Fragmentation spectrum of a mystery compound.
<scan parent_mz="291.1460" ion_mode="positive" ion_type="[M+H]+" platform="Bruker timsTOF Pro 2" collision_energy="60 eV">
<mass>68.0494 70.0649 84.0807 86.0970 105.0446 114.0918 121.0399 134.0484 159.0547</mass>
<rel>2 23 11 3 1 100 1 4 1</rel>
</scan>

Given [M+H]+, one obtains M = 291.1460 - 1.0073 = 290.1387 Da.
Taking C14H18N4O3 from the 19 candidates at 10 ppm (+2.9 ppm error, RDBE 8).
So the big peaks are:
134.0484 C7H6N2O+, loss of C7H13N2O2
114.0918 C6H12NO+, loss of C8H7N3O2
86.0970 C5H12N+, loss of C9H7N3O3
84.0807 C5H10N+, loss of C9H9N3O3
70.0649 C4H8N+, loss of C10H11N3O3
The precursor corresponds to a C14H18N4O3 species with structure CC(C(=O)Nc1ccc2[nH]c(=O)[nH]c2c1)N1CCOCC1.
